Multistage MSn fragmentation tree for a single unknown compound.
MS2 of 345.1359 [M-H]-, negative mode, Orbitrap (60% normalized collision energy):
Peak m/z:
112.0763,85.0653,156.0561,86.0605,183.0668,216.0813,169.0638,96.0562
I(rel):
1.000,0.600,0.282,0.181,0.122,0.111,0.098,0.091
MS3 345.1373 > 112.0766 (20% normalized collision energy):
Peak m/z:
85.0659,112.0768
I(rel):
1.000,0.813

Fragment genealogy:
C17H18FN4O3- -(C11H8FN3O2)-> C6H10NO-
FORMULA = C17H19FN4O3
SMILES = CC(C)(C(=O)O)C(=O)N1CCn2c(Cc3ccccc3F)nnc2C1
